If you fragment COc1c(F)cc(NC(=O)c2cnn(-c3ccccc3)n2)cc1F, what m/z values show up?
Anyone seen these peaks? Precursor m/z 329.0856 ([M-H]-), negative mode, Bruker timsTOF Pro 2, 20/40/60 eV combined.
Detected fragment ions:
92.051 1.00
94.994 0.09
117.046 0.24
122.005 0.11
142.041 0.04
143.019 0.34
144.057 0.10
170.006 0.55
314.062 0.84
329.086 0.53
Collision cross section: 178.6
